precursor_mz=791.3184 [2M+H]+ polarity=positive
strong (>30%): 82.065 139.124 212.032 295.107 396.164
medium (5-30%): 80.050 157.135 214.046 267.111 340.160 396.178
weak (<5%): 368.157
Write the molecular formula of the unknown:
C18H20F3N5O2
Identify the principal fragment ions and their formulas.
396.164 C18H21F3N5O2+, 139.124 C8H15N2+, 82.065 C5H8N+
Title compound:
N-methyl-N-(1-{1-[2-(trifluoromethyl)phenyl]-1H-1,2,3-triazole-4-carbonyl}piperidin-4-yl)acetamide
Best-matching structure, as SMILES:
CC(=O)N(C)C1CCN(C(=O)c2cn(-c3ccccc3C(F)(F)F)nn2)CC1
MS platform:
Bruker timsTOF Pro 2
Energy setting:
40 eV
CCS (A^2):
277.4
